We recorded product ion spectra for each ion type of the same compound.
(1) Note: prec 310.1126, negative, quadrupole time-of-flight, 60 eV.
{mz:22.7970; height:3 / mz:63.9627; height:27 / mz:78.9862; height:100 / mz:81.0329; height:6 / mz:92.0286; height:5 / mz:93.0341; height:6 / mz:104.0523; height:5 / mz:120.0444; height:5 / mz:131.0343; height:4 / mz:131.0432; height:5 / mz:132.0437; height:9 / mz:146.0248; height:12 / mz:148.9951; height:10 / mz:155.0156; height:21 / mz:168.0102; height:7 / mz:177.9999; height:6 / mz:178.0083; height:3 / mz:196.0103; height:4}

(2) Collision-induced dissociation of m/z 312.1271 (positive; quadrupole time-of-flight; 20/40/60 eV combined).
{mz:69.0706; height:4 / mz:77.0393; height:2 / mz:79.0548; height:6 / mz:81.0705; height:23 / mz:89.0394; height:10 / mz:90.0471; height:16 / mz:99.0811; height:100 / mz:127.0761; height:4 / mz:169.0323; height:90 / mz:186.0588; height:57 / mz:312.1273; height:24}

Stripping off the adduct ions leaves 311.1199 from 310.1126 as [M-H]-, 311.1198 from 312.1271 as [M+H]+.
Elemental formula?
C15H21NO4S
Fragment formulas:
from the [M-H]- precursor, 177.9999 C8H4NO2S-, 148.9951 C7H3NOS-, 93.0341 C6H5O-, 78.9862 CH3O2S-, 63.9627 O2S-
Deduced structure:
CC1(C(=O)NCc2cccc(S(C)(=O)=O)c2)CCOCC1
